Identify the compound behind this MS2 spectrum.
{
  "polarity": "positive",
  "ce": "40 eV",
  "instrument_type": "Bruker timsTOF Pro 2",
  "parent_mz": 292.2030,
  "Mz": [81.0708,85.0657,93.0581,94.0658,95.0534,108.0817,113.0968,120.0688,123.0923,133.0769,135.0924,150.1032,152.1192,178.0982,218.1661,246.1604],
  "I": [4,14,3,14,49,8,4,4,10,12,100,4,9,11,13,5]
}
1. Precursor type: [M+H]+
2. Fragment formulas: 135.0924 C8H11N2+, 94.0658 C6H8N+, 85.0657 C5H9O+
3. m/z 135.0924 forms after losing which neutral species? C8H15NO2
4. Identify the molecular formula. C16H25N3O2
5. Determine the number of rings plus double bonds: 6
6. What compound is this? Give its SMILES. CCOC1(C(=O)N2CCC(c3cnn(C)c3)C2)CCCC1
